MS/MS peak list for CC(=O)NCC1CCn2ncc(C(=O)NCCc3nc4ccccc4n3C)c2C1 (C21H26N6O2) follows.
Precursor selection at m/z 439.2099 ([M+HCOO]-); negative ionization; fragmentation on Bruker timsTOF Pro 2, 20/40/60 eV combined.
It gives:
130.053 99
133.076 84
176.079 116
188.082 50
193.111 80
205.112 49
235.120 999
393.203 536
